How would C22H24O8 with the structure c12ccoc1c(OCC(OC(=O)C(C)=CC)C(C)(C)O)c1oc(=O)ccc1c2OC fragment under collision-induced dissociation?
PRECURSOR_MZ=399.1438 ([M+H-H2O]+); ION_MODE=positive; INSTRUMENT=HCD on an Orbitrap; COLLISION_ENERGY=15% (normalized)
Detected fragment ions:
55.0543; 2 | 83.0492; 17 | 167.1071; 19 | 231.0294; 100 | 233.0454; 2 | 271.0972; 2 | 299.0924; 42 | 317.1027; 5 | 399.1450; 19
